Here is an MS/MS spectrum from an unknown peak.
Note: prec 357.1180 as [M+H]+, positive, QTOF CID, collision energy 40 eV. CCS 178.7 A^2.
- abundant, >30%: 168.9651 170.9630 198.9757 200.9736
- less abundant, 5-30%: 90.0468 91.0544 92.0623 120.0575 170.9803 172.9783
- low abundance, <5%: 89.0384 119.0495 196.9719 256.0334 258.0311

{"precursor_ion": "C16H26BrN2O2+", "fragments": "256.0334 C11H15BrNO+; 198.9757 C8H8BrO+; 170.9803 C7H8Br+; 168.9651 C7H6Br+; 120.0575 C8H8O+; 92.0623 C7H8+; 91.0544 C7H7+; 90.0468 C7H6+", "diagnostic_ions": "91.0544 = benzyl/tropylium", "formula": "C16H25BrN2O2", "rdbe": "5", "groups": "amide, methoxy, tertiary amine, benzene ring, aryl bromide", "smiles": "c1(Br)ccc(OC)c(CN(C)C(C)C(=O)NC(C)(C)C)c1", "name": "2-{[(5-bromo-2-methoxyphenyl)methyl](methyl)amino}-N-tert-butylpropanamide"}
